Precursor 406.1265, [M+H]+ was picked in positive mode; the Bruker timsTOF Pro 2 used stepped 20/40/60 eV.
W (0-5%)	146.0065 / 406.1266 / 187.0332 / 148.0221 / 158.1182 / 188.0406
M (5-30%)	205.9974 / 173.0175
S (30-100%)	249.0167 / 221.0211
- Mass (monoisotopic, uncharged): 405.1181
- Formula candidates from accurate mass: C19H23N3O3S2 (+2.8 ppm), C22H19F4NS (+4.4 ppm), C19H20FN3O4S (+8.3 ppm); 157 CHNOPSFCl formulas within 10 ppm
- What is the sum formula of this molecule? C19H23N3O3S2
- Formula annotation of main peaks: 249.0167 C11H9N2OS2+, 221.0211 C10H9N2S2+, 205.9974 C9H6N2S2+
- Substructure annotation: ester; amide; thioether; piperidine; thiophene; pyrimidine
- Please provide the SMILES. CCOC(=O)C1CCN(C(=O)CSc2ncnc3sc4c(c23)CCC4)CC1
